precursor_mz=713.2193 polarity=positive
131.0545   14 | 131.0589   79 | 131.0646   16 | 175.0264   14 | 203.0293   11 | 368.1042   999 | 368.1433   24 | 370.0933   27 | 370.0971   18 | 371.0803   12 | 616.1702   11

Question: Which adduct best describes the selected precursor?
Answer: [2M+Na]+
Question: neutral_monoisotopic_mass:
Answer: 345.1147
Question: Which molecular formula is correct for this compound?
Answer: C17H19N3O3S
Question: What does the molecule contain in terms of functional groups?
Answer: amide; thioether; benzene ring; imidazole
Question: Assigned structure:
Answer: O=C(CSc1nccn1C1CC1)Nc1ccc2c(c1)OCCCO2
Question: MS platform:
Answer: Bruker timsTOF Pro 2
Question: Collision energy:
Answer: 60 eV
Question: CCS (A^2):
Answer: 257.8
